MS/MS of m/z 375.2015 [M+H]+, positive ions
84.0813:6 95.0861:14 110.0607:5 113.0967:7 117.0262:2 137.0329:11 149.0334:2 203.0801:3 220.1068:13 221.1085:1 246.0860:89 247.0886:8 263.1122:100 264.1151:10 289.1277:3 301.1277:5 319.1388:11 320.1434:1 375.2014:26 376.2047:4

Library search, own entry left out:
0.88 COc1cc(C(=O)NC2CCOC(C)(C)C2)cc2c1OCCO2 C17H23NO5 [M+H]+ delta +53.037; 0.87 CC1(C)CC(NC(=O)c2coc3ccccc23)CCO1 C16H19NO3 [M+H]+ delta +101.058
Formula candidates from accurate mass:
C21H33Cl2F (-0.3 ppm), C14H26F4N4O3 (+0.3 ppm), C17H25F3N4O2 (+3.4 ppm), C13H28F2N4O6 (-9.3 ppm); 64 CHNOPSFCl formulas within 10 ppm
Give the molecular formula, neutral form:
C17H25F3N4O2
Elemental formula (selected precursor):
C17H26F3N4O2+
Substructure-indicative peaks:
84.0813 = tetrahydropyridinium (piperidine type)
Resolved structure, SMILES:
C1CC(NC(=O)N2CCC(n3ccc(C(F)(F)F)n3)CC2)CC(C)(C)O1
Instrument:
Bruker timsTOF Pro 2
Collision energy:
20/40/60 eV combined
Collision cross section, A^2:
179.9
